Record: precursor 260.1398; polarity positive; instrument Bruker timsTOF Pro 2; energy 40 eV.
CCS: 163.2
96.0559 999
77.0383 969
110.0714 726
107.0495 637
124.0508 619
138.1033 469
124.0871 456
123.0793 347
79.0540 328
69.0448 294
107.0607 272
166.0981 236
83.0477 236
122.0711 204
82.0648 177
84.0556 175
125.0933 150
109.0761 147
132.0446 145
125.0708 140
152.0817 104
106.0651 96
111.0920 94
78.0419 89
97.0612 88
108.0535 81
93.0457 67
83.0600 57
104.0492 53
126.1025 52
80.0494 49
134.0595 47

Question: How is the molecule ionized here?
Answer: [M+H]+
Question: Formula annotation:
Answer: C14H17N3O2
Question: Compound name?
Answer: 2-phenoxy-N-[4-(propan-2-yl)-1H-pyrazol-3-yl]acetamide
Question: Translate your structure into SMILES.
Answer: CC(C)c1c[nH]nc1NC(=O)COc1ccccc1
